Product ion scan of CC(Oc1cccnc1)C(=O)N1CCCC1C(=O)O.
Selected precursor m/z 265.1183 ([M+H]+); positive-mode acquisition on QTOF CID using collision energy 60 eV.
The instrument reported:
68.049 (97), 70.065 (305), 78.034 (111), 94.066 (20), 96.045 (999), 96.081 (160)
